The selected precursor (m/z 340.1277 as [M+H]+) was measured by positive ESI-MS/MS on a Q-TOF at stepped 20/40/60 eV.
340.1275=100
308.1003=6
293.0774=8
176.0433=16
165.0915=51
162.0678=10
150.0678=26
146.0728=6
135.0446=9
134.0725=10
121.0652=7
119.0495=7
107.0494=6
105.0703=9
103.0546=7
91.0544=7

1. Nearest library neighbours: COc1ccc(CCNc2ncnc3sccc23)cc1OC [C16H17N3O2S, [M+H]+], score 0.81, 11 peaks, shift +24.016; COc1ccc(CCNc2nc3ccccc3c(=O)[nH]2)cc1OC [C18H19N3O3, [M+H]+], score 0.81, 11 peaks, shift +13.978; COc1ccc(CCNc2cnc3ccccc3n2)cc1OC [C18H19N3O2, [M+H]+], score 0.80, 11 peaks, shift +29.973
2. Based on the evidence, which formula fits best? C16H16F3N3O2
3. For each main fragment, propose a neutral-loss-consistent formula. 176.0433 C6H5F3N3+, 165.0915 C10H13O2+, 105.0703 C8H9+
4. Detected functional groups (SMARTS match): methoxy; benzene ring; pyrimidine; trifluoromethyl
5. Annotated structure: COc1cc2c(cc1OC)CN(c1nccc(C(F)(F)F)n1)CC2
